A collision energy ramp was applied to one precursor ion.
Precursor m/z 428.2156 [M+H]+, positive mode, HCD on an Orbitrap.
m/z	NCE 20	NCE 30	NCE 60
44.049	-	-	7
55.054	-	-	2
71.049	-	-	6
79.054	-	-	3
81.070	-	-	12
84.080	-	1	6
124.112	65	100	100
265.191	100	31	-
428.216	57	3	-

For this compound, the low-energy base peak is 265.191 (C15H25N2O2+) and the high-energy base peak is 124.112 (C8H14N+).
Q: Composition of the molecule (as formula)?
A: C21H28F3N3O3
Q: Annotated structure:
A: O=C(C1CCCO1)N1CCC(N2CCC(Oc3ccc(C(F)(F)F)cn3)CC2)CC1
Q: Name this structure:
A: 1'-(oxolane-2-carbonyl)-4-{[5-(trifluoromethyl)pyridin-2-yl]oxy}-1,4'-bipiperidine
